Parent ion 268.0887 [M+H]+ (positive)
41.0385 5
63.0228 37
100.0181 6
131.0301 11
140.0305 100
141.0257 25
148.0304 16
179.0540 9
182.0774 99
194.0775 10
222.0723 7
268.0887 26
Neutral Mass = 267.0819
Formula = C12H11F2N3O2
Fragments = 41.0385 C3H5+
Rdbe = 8
Smiles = CC(C)c1c(C(=O)O)nnn1-c1ccc(F)cc1F
Instrument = Orbitrap ID-X, MSn scans merged into one pseudo-MS2
Collision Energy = NCE 20/30/40/60 merged
